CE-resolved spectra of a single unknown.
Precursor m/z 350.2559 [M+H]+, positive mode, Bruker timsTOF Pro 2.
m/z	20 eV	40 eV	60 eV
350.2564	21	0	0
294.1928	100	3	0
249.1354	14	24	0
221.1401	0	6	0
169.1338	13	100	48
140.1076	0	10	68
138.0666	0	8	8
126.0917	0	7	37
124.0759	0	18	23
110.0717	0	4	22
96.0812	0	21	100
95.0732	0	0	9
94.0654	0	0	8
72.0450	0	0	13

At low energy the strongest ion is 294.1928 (C14H24N5O2+), but at high energy 96.0812 (C6H10N+) outgrows it.
- Annotate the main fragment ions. 294.1928 C14H24N5O2+; 249.1354 C12H17N4O2+; 169.1338 C9H17N2O+; 140.1076 C8H14NO+; 126.0917 C7H12NO+; 124.0759 C7H10NO+; 110.0717 C5H8N3+; 96.0812 C6H10N+
- what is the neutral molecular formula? C18H31N5O2
- Which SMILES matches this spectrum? Cc1cc(NC(=O)CN2CCC(C(=O)N(C)C)CC2)n(C(C)(C)C)n1
